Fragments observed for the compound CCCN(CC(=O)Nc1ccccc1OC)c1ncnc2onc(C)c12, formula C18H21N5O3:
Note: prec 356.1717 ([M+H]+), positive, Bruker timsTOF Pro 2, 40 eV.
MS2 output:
**over 30%** 162.067,163.063,176.083,205.109
**5 to 30%** 136.077,149.058,164.076,177.079
Collision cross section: 189.3
